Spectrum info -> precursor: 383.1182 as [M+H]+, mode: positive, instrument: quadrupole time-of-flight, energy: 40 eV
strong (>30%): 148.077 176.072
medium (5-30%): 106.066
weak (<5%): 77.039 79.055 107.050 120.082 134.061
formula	C19H18N4O3S
smiles	N(C(=O)c1cc(NC(C)=O)ccc1C)c1nc(-c2ccc(OC)cc2)ns1
